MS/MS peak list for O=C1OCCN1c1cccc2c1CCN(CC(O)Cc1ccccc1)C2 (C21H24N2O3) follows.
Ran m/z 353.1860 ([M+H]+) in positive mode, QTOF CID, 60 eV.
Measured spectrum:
91.055   100 / 115.055   56 / 116.062   30 / 117.071   29 / 130.066   49 / 143.074   40 / 156.081   22 / 158.097   38
CCS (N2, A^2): 183.8
